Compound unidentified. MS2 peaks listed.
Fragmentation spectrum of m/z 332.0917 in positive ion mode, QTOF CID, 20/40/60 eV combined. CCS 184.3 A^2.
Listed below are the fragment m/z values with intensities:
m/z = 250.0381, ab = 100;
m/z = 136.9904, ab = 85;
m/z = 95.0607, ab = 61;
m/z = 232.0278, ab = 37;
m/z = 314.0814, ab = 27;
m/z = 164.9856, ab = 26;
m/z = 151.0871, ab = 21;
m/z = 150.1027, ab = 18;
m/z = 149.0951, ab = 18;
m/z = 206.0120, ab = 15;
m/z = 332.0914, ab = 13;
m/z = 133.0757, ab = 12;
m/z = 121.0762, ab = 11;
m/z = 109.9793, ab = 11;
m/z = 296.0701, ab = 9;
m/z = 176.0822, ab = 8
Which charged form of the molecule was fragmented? [M+H]+. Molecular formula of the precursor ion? C15H15ClN5O2+. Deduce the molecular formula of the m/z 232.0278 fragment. C11H7ClN3O+. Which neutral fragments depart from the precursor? H2O (water) to 314.0814. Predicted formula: C15H14ClN5O2. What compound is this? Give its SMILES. Cn1cc(C2OCCC2NC(=O)c2ncc(C#N)cc2Cl)cn1.
